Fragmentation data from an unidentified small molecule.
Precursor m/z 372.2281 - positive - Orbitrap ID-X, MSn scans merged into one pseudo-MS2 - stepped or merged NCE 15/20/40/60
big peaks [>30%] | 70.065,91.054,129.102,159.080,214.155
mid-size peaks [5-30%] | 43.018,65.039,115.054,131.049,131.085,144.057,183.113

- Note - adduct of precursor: [M+H]+
- Formula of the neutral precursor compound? C21H29N3O3
- 2D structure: CCc1oc2ccccc2c1CN(C)C(=O)C1CCCN1C(=O)NC(C)C
